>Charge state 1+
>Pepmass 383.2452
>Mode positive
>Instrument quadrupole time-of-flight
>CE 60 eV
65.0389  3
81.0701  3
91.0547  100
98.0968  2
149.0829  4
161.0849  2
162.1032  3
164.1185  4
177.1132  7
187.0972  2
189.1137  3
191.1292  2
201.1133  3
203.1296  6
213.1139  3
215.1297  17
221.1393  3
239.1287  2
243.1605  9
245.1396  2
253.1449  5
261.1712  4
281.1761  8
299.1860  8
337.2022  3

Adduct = [M+H]+
Neutral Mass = 382.2369
Formula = C22H30N4O2
Precursor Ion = C22H31N4O2+
Smiles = C(O)C1(CN(Cc2ccccc2)c2cc(N3CCCCC3CO)ncn2)CC1
